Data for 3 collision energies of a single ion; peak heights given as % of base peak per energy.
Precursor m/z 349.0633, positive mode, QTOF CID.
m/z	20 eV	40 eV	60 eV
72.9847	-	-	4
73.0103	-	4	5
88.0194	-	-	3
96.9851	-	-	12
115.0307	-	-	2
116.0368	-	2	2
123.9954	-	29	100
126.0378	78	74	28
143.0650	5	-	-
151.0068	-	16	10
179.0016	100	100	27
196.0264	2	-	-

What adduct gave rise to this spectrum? [M+H]+. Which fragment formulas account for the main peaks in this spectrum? 126.0378 C6H8NS+, 123.9954 C6H3ClN+. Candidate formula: C14H13ClN6OS. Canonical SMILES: Cc1csc(C(C)NC(=O)c2ccc(-n3cnnn3)cc2Cl)n1.
